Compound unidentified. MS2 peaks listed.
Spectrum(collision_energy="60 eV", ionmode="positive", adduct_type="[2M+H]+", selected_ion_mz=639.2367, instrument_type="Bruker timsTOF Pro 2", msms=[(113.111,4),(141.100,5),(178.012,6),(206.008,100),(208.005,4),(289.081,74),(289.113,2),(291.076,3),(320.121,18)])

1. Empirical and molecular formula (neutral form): C16H18FN3OS
2. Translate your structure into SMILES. Fc1ccccc1-c1ncc(C(=O)N2CCCC(NC)C2)s1
